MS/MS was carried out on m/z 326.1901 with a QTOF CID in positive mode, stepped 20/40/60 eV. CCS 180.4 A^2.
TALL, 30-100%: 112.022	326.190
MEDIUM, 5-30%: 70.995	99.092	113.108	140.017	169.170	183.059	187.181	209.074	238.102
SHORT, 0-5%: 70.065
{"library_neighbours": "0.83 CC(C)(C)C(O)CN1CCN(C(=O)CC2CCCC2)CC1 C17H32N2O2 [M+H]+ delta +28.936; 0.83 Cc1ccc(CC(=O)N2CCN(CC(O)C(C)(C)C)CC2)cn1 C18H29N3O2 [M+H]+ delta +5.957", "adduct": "[M+H]+", "formula": "C16H27N3O2S", "fragments": "187.181 C10H23N2O+; 183.059 C8H11N2OS+; 140.017 C6H6NOS+; 112.022 C5H6NS+; 99.092 C5H11N2+", "groups": "amide; alcohol; tertiary amine; piperazine; thiazole", "smiles": "Cc1nc(CC(=O)N2CCN(CC(O)C(C)(C)C)CC2)cs1"}
